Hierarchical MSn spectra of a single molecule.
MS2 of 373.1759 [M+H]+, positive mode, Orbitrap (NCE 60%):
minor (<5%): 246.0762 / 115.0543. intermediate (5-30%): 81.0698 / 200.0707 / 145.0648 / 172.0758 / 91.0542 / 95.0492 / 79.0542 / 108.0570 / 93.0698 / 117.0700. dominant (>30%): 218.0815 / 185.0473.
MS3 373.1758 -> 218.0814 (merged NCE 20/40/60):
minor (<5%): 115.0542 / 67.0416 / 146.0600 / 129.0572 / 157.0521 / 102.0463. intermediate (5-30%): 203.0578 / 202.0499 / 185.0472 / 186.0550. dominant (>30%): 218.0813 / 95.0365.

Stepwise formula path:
C20H25N2O5+ -(C8H13NO2)-> C12H12NO3+
Which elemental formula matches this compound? C20H24N2O5. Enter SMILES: COc1cccc(Oc2ccc(C(=O)NC3(CCO)CCOCC3)nc2)c1.
